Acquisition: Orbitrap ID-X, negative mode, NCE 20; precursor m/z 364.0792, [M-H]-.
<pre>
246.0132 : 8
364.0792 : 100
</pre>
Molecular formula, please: C16H19N3O3S2. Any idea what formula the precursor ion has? C16H18N3O3S2-. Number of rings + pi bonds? 9. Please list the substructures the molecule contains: amide, aniline nitrogen, sulfonamide, benzene ring, thiazole. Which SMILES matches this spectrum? CCCc1nc(C)c(C(=O)NS(=O)(=O)N2CCc3ccccc32)s1.
